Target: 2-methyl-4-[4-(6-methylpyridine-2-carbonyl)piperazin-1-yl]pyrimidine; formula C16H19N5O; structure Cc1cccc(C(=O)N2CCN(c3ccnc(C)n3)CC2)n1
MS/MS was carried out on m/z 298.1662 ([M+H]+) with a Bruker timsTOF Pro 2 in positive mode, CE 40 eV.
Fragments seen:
92.050 100
93.045 4
109.077 3
119.061 9
120.045 11
132.082 2
136.088 21
159.093 15
162.104 3
163.088 18
189.103 39
280.156 3
298.168 3
Collision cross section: 176.0
